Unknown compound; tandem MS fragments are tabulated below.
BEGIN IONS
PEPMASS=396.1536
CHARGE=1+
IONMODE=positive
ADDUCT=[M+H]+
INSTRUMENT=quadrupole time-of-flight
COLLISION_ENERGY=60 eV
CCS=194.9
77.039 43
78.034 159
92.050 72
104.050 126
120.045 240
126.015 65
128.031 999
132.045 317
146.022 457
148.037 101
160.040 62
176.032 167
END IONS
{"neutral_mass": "395.1457", "precursor_ion": "C19H21F3N3O3+", "fragments": "176.032 C7H5F3NO+; 146.022 C6H3F3N+; 132.045 C8H6NO+; 128.031 C6H4F2N+; 120.045 C7H6NO+", "formula": "C19H20F3N3O3", "rdbe": "10", "groups": "amide, benzene ring, pyridine, trifluoromethyl", "smiles": "CCN(CC)C(=O)c1ccc(NC(=O)COc2cccc(C(F)(F)F)n2)cc1"}
